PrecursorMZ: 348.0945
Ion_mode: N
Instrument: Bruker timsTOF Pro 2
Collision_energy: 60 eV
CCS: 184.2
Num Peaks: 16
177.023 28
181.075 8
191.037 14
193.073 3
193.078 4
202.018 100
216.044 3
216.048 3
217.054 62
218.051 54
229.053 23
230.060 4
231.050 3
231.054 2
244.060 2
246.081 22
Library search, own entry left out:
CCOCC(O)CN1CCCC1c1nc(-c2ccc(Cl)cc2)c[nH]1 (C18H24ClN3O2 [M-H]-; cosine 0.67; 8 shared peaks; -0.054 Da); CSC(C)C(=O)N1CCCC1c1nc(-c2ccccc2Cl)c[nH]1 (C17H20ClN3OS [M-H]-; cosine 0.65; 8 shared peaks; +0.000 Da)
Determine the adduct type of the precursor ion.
[M-H]-
Formula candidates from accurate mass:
C17H20ClN3OS (+0.6 ppm), C9H16ClF4N7O (-6.7 ppm), C20H16FN3S (-8.9 ppm); 86 CHNOPSFCl formulas within 10 ppm
Which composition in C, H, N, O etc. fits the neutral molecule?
C17H20ClN3OS
SMILES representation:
CSC(C)C(=O)N1CCCC1c1nc(-c2ccc(Cl)cc2)c[nH]1
What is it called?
1-{2-[4-(4-chlorophenyl)-1H-imidazol-2-yl]pyrrolidin-1-yl}-2-(methylsulfanyl)propan-1-one
